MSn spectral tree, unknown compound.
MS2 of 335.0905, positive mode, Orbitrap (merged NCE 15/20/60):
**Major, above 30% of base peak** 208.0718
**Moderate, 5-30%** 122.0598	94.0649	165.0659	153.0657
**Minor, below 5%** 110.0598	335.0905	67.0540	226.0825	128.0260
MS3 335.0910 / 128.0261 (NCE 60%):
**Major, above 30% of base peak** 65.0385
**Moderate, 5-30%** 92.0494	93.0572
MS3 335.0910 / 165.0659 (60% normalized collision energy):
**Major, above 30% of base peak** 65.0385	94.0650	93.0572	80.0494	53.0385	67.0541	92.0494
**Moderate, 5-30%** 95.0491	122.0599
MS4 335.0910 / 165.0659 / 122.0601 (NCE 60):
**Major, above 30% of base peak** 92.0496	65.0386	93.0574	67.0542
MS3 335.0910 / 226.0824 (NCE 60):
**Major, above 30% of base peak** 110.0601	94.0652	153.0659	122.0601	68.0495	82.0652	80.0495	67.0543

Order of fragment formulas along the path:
C15H16ClN4O3+, minus C9H9N3O3 gives C6H7ClN+
C15H16ClN4O3+, minus C7H7ClN2O gives C8H9N2O2+, minus CHNO gives C7H8NO+
- Which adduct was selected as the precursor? [M+H]+
- Best-fit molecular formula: C15H15ClN4O3
- Structure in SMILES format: c1(Cl)ccccc1NC(=O)N1CCC(c2cc(=O)[nH]c(=O)[nH]2)C1
